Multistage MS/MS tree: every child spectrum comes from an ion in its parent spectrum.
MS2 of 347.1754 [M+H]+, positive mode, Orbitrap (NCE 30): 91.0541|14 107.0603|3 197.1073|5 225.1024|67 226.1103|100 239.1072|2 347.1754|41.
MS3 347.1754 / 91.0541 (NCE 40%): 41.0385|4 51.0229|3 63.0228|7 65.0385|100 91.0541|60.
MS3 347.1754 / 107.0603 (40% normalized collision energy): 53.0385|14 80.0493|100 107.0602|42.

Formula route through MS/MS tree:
C22H23N2O2+, minus C15H16N2O2 gives C7H7+
C22H23N2O2+, minus C16H16O2 gives C6H7N2+
Question: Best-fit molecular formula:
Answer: C22H22N2O2
Question: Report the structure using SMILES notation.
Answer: c1(OCc2ccc(C(=O)NCc3cccnc3)cc2)ccc(C)c(C)c1
Question: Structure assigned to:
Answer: 4-[(3,4-dimethylphenoxy)methyl]-N-(pyridin-3-ylmethyl)benzamide
